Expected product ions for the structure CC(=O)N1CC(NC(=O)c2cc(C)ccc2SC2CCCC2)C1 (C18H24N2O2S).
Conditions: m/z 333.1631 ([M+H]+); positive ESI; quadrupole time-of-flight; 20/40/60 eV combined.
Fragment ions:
s [> 30 %]: [333.163 [C18H25N2O2S+]]
m [5–30 %]: [116.071, 201.074 [C13H13S+], 151.022 [C8H7OS+], 247.091 [C13H15N2OS+], 265.101 [C13H17N2O2S+], 291.154 [C16H23N2OS+], 150.038 [C8H8NS+], 223.091 [C11H15N2OS+]]
w [≤ 5 %]: [123.027 [C7H7S+], 219.085 [C13H15OS+], 186.050 [C12H10S+], 206.064 [C11H12NOS+], 163.058 [C10H11S+], 224.075, 168.093]
